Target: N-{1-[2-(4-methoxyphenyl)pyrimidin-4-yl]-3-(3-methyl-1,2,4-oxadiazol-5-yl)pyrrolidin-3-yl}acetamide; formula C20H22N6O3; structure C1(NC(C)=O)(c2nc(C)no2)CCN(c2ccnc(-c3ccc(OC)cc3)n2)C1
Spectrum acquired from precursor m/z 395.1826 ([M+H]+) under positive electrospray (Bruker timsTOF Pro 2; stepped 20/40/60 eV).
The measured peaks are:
mz INTENSITY label
185.0715 0.10 C11H9N2O+
202.0982 0.06 C11H12N3O+
214.0983 0.15 C12H12N3O+
252.1136 0.06 C15H14N3O+
254.1262 0.03
269.1405 0.10 C15H17N4O+
280.1095 0.06 C16H14N3O2+
311.1509 0.10 C17H19N4O2+
322.1306 0.15 C17H16N5O2+
336.1461 0.11 C18H18N5O2+
353.1728 0.08 C18H21N6O2+
395.1842 1.00 C20H23N6O3+
Collision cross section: 201.0
